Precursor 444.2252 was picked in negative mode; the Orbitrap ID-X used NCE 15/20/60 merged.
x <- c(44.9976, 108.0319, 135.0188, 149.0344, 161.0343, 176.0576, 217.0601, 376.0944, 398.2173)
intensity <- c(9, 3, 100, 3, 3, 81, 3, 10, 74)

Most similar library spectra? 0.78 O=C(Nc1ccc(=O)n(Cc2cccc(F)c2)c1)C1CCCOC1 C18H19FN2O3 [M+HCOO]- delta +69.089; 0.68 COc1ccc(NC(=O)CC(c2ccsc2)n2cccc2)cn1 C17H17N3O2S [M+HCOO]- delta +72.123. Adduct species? [M+HCOO]-. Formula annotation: C21H29N5O3. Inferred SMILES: Cc1nn(C)c(C)c1CCCN(C)C(=O)COc1ccc(NC(=O)C2CC2)cn1. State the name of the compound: N-[6-({METHYL[3-(1,3,5-TRIMETHYL-1H-PYRAZOL-4-YL)PROPYL]CARBAMOYL}METHOXY)PYRIDIN-3-YL]CYCLOPROPANECARBOXAMIDE.
